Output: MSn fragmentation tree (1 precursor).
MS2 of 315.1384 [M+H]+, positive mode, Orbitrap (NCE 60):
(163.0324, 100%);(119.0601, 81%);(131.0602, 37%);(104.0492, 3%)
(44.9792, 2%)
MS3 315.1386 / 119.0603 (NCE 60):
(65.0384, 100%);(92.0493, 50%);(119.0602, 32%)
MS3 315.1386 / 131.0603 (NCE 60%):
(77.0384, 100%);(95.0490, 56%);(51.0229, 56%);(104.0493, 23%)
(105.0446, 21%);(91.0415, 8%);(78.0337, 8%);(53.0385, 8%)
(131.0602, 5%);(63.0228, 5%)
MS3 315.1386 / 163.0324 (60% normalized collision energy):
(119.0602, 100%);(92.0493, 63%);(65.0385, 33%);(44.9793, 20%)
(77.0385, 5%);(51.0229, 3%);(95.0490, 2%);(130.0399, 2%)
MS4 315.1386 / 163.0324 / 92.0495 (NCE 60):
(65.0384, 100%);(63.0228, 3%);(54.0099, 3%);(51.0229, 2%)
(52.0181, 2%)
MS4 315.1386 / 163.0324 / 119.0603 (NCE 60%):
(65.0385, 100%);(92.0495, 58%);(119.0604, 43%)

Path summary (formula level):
C15H19N6S+, minus C8H12N4S gives C7H7N2+
C15H19N6S+, minus C7H12N4S gives C8H7N2+
C15H19N6S+, minus C7H12N4 gives C8H7N2S+, minus CS gives C7H7N2+
Neutral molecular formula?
C15H18N6S
Best-matching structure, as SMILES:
c1ccc2[nH]c(CSc3nnnn3C3CCCCC3)nc2c1
